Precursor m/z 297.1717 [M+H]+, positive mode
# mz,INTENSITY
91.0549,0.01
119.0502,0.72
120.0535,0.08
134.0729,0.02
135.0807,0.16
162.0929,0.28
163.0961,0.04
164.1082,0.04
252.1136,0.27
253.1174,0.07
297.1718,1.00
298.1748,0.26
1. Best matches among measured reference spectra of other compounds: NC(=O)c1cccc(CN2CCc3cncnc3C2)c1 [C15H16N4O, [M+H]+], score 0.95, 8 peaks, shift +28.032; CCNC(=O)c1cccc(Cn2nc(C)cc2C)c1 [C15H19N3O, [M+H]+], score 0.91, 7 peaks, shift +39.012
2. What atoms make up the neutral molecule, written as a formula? C17H20N4O
3. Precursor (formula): C17H21N4O+
4. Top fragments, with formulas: 252.1136 C15H14N3O+; 164.1082 C10H14NO+; 162.0929 C10H12NO+; 119.0502 C8H7O+
5. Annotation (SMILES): CN(C)C(=O)c1cccc(CN2CCc3cncnc3C2)c1
6. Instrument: Bruker timsTOF Pro 2
7. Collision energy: 20 eV
8. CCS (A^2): 162.8
